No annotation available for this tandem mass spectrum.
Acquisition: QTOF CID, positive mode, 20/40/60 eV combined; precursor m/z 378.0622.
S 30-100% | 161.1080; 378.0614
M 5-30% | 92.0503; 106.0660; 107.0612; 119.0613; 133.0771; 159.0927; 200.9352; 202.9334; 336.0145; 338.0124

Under [M+H]+, neutral M equals 378.0622 - 1.0073 = 377.0549 Da.
Elemental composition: C17H17BrFN3O, +2.7 ppm, RDBE 10.
Fragment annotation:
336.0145 C14H12BrFN3O+, loss of C3H6
200.9352 C7H3BrFO+, loss of C10H15N3
Give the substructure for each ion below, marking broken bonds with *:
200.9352 *C(=O)c1ccc(Br)cc1F
The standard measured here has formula C17H17BrFN3O and structure O=C(NCc1ccc(N2CCCC2)nc1)c1ccc(Br)cc1F.
